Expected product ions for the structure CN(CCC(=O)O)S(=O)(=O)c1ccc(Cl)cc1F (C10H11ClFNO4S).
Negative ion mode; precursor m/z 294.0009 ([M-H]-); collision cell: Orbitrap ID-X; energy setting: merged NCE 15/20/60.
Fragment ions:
>30%: 221.9790
5-30%: 64.9697,108.9845,128.9906,174.9618,219.9835,273.9939,294.0002
<5%: 111.0001,138.0110
